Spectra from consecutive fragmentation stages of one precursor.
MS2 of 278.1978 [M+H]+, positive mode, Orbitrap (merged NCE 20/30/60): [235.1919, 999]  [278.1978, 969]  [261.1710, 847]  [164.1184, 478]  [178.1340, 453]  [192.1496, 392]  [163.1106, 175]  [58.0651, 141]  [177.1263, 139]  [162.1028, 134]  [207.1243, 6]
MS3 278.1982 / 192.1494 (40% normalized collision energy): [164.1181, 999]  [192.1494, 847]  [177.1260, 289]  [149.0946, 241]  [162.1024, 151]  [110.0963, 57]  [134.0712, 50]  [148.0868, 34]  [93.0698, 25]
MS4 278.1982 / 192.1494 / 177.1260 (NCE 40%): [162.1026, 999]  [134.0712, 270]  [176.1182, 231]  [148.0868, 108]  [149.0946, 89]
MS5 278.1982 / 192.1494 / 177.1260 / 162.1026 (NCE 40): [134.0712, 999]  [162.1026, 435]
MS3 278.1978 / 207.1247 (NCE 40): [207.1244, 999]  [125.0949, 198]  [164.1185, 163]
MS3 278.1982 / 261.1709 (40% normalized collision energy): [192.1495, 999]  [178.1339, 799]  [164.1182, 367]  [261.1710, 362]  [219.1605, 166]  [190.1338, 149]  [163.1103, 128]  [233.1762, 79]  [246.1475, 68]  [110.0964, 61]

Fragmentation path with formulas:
C14H24N5O+, minus C3H6N2O gives C11H18N3+, minus CH3 gives C10H15N3+, minus CH3 gives C9H12N3+
C14H24N5O+, minus C4H9N gives C10H15N4O+
C14H24N5O+, minus H3N gives C14H21N4O+
Formula	C14H23N5O
Smiles	CC(C)(C)c1ccnc(N2CCCN(C(N)=O)CC2)n1
